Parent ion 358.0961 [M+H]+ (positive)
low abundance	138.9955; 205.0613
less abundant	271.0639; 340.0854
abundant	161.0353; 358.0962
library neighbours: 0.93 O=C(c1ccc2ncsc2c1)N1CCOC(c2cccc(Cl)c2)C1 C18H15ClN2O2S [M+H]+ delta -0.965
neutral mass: 357.0880
formula: C18H16ClN3O3
rdbe: 12
smiles: O=c1[nH]c2ccc(C(=O)N3CCOC(c4ccc(Cl)cc4)C3)cc2[nH]1
instrument: Bruker timsTOF Pro 2
collision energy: 20 eV
ccs: 189.5
